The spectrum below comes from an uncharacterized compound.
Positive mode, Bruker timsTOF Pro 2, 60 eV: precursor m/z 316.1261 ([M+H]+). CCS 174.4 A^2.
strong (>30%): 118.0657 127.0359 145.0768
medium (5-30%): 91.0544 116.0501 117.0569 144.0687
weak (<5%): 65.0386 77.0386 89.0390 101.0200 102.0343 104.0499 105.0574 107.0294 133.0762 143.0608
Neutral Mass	315.1183
Precursor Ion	C17H16F2N3O+
Formula	C17H15F2N3O
Smiles	Cc1ccc2[nH]c(CNC(=O)Cc3c(F)cccc3F)nc2c1
Name	2-(2,6-difluorophenyl)-N-[(5-methyl-1H-1,3-benzodiazol-2-yl)methyl]acetamide
